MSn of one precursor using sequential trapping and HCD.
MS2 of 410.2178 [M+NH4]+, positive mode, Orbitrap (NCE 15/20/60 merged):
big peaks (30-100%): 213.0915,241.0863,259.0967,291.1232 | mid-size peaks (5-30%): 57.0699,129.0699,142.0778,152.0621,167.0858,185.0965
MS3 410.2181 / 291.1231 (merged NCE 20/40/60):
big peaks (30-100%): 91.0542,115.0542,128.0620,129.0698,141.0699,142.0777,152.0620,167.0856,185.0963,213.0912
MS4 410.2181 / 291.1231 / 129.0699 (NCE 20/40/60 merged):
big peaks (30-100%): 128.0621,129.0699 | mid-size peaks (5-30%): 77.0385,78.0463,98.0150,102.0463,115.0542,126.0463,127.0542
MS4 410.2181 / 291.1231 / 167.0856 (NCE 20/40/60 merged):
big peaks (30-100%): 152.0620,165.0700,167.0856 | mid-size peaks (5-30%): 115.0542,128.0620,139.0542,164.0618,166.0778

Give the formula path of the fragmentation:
C21H32NO7+, minus C5H13NO2 gives C16H19O5+
Formula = C21H28O7
Class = Lipids and lipid-like molecules > Prenol lipids > Terpene lactones
Np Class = Terpenoids / Sesquiterpenoids
Smiles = C=C1C(=O)OC2C=C(CO)CCC=C(C=O)C(OC)C(OC(=O)C(C)CC)C12
